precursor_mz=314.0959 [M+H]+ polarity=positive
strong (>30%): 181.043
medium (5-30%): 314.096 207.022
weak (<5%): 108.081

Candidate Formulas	C16H15N3O2S (+0.4 ppm), C8H17ClFN7OS (-0.5 ppm), C8H16F5N3O2S (+0.9 ppm); 26 CHNOPSFCl formulas within 5 ppm
Formula	C16H15N3O2S
Smiles	COc1ccc2nc(NC(=O)Nc3cccc(C)c3)sc2c1
Instrument	Orbitrap ID-X
Collision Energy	NCE 20
